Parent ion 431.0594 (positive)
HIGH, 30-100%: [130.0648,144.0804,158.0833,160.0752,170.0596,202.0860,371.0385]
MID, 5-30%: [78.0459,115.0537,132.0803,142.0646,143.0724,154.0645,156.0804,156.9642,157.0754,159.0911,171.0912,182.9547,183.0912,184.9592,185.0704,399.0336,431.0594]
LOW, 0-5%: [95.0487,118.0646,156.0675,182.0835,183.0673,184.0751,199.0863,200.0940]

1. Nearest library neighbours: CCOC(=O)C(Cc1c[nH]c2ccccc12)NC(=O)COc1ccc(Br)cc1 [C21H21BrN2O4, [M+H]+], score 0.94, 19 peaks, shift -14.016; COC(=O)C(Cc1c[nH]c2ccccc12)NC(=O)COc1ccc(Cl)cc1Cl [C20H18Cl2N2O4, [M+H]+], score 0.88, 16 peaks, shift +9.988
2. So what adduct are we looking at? [M+H]+
3. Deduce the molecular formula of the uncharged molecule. C20H19BrN2O4
4. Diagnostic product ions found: 130.0648 = indolylmethyl (quinolinium)
5. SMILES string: COC(=O)C(Cc1c[nH]c2ccccc12)NC(=O)COc1ccc(Br)cc1
6. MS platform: Orbitrap ID-X
7. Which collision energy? NCE 15/20/60 merged
